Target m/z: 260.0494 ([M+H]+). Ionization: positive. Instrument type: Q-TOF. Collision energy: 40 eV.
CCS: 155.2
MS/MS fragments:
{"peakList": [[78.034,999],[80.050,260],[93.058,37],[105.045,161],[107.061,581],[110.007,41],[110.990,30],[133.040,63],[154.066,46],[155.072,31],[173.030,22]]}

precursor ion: C12H10N3O2S+
formula: C12H9N3O2S
smiles: O=c1oc(-c2cccs2)nn1Cc1ccccn1
